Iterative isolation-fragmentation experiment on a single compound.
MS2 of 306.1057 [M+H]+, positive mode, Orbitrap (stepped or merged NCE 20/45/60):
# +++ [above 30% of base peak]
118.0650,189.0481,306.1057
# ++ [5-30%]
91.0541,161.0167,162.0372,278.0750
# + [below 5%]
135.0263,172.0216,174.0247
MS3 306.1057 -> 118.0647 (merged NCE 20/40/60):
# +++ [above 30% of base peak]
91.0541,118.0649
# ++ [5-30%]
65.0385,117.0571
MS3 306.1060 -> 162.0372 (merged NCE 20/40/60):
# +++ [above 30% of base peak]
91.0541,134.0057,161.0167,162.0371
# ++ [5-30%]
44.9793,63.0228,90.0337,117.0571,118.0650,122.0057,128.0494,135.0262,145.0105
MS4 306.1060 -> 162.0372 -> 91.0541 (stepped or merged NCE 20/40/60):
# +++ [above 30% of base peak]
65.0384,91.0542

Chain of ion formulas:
C18H16N3S+ -(C10H8N2S)-> C8H8N+
C18H16N3S+ -(C9H8N2)-> C9H8NS+
Predicted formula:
C18H15N3S
Write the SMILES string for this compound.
N#Cc1c(N=Cc2c[nH]c3ccccc23)sc2c1CCCC2
